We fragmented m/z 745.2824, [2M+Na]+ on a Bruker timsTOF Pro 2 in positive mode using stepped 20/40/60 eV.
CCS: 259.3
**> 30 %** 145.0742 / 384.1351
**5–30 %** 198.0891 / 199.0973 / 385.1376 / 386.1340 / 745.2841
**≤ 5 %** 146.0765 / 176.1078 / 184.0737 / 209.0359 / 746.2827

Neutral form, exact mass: 361.1460
What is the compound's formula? C18H23N3O3S
Any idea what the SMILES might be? COc1ccc(C)c2c1N(S(=O)(=O)c1cn3c(n1)CCCC3)CCC2
